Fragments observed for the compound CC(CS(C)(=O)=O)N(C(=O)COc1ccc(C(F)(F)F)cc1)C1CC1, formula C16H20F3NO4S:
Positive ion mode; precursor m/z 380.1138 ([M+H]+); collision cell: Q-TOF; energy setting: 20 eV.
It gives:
```
380.114 [32] [C16H21F3NO4S+]
360.107 [2] [C16H20F2NO4S+]
352.119 [16] [C15H21F3NO3S+]
300.120 [7] [C15H17F3NO2+]
192.087 [6]
190.090 [100] [C8H16NO2S+]
178.090 [17] [C7H16NO2S+]
175.037 [10] [C8H6F3O+]
150.059 [7] [C5H12NO2S+]
121.033 [2] [C4H9O2S+]
```
